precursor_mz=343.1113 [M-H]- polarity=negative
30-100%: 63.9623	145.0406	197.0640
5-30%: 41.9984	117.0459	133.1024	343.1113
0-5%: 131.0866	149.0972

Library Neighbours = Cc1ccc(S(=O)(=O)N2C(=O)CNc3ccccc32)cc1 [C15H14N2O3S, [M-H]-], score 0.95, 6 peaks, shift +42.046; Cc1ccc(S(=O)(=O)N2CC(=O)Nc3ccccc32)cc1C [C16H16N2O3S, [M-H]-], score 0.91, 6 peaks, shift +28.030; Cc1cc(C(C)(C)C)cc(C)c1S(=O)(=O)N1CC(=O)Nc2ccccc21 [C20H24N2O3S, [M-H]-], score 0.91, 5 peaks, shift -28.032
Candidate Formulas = C14H24F3O2PS (-0.3 ppm), C10H16N8O6 (-2.0 ppm), C18H20N2O3S (-2.6 ppm), C11H25N2O6PS (+4.3 ppm), C14H22ClN4O2P (+4.9 ppm); 43 CHNOPSFCl formulas within 5 ppm
Formula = C18H20N2O3S
Fragments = 197.0640 C10H13O2S-; 145.0406 C8H5N2O-; 63.9623 O2S-
Groups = lactam, aniline nitrogen, sulfonamide, benzene ring
Smiles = CCC(C)c1ccc(S(=O)(=O)N2CC(=O)Nc3ccccc32)cc1
Instrument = Orbitrap ID-X, MSn scans merged into one pseudo-MS2
Collision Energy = merged NCE 15/20/40/60
